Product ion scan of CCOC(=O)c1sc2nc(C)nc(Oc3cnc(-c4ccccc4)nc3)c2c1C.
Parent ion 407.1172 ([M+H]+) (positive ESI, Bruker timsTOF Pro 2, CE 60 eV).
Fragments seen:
| 77.0384 | 11 |
| 104.0499 | 38 |
| 128.0502 | 67 |
| 155.0610 | 100 |
| 163.0336 | 14 |
| 173.0705 | 21 |
| 180.0119 | 10 |
| 196.0873 | 87 |
| 205.0432 | 13 |
| 207.0234 | 51 |
| 249.0312 | 9 |
| 274.1232 | 13 |
CCS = 206.2
